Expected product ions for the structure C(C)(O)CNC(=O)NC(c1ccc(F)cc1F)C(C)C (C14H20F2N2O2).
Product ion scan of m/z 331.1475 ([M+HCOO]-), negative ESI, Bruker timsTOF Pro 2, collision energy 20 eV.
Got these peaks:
285.142 = 27.1 C14H19F2N2O2- / 265.134 = 100.0 C14H18FN2O2- / 222.132 = 3.2 / 99.056 = 13.6 C4H7N2O-
